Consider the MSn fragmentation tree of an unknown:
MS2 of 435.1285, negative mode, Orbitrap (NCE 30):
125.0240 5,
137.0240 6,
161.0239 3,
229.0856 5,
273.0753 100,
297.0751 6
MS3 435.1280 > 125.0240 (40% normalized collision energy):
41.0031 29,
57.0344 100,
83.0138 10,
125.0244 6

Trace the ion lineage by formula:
C21H23O10- -(C15H18O7)-> C6H5O3-
- Which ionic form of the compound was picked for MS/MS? [M-H]-
- Anyone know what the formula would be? C21H24O10
- Ontology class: Phenylpropanoids and polyketides > Flavonoids > Flavonoid glycosides
- Which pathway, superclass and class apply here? Shikimates and Phenylpropanoids; Flavonoids; Flavan-3-ols
- SMILES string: OCC1OC(Oc2cc(O)c3c(c2)OC(c2ccc(O)cc2)C(O)C3)C(O)C(O)C1O
